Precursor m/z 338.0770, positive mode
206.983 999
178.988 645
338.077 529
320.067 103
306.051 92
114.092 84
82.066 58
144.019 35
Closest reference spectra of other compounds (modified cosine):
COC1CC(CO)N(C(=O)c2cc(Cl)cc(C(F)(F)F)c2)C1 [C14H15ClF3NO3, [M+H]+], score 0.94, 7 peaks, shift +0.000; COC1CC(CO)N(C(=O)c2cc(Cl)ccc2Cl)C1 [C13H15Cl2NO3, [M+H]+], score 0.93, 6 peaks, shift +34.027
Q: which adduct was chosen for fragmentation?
[M+H]+
Q: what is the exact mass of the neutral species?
337.0693
Composition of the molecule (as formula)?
C14H15ClF3NO3
What's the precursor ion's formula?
C14H16ClF3NO3+
Fragmentation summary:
320.067 C14H14ClF3NO2+, 306.051 C13H12ClF3NO2+, 206.983 C8H3ClF3O+, 178.988 C7H3ClF3+, 114.092 C6H12NO+
What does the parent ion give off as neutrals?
H2O (water) to 320.067; CH4O (methanol) to 306.051
Putative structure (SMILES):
COC1CC(CO)N(C(=O)c2ccc(Cl)c(C(F)(F)F)c2)C1
What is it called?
[(2S,4R)-1-[4-chloro-3-(trifluoromethyl)benzoyl]-4-methoxypyrrolidin-2-yl]methanol
Instrument:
Bruker timsTOF Pro 2
Energy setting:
20/40/60 eV combined
Collision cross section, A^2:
171.0
